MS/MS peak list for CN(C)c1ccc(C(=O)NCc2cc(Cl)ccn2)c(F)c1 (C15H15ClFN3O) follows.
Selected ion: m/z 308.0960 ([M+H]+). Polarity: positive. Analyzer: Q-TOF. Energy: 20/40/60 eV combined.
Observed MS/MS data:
# low abundance [0-5%]
97.0450, 109.0454, 110.0525
# less abundant [5-30%]
123.0485, 138.0720
# abundant [30-100%]
166.0669
